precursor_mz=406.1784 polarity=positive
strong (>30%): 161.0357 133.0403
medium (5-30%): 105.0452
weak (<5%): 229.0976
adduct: [M+H]+
formula: C20H27N3O4S
smiles: CS(=O)(=O)C1CCCN(C(=O)c2ccc3c(c2)[nH]c(=O)n3C2CCCC2)CC1
instrument: Bruker timsTOF Pro 2
collision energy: 60 eV
ccs: 200.7
